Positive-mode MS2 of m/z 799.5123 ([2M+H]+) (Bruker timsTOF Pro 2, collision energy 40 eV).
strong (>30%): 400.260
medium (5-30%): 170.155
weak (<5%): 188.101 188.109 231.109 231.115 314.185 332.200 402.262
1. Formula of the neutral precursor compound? C23H33N3O3
2. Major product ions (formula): 400.260 C23H34N3O3+; 188.109 C12H14NO+; 170.155 C10H20NO+
3. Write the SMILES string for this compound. CCOc1cccc2[nH]cc(CCNC(=O)N3CCC(OC4CCCC4)CC3)c12
4. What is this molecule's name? 4-(cyclopentyloxy)-N-[2-(4-ethoxy-1H-indol-3-yl)ethyl]piperidine-1-carboxamide
